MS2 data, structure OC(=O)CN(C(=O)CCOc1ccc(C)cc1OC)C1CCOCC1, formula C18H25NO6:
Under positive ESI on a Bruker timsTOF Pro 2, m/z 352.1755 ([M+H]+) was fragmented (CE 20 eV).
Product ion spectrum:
+++ [>30%]: 160.0976,193.0867,214.1080
++ [5-30%]: 114.0919,130.0504,151.0758,268.1189,334.1653,352.1760
+ [<5%]: 88.0401
CCS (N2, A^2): 185.6
